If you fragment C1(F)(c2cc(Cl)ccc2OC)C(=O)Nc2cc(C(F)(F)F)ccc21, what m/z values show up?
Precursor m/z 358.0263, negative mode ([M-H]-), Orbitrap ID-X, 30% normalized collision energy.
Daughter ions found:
strong (>30%): 41.9981 [CNO-] 322.9951 [C15H5ClF3NO2-] 338.0187 [C16H8ClF3NO2-] 358.0248 [C16H9ClF4NO2-]
medium (5-30%): 290.0176 [C15H7ClF2NO-] 302.0421 [C16H7F3NO2-] 310.0242 [C15H8ClF3NO-] 318.0125 [C16H7ClF2NO2-] 322.0075
weak (<5%): 274.0481 [C15H7F3NO-] 298.0064 [C16H6ClFNO2-] 307.0004 [C15H5ClF3NO-] 309.0161 [C15H7ClF3NO-]
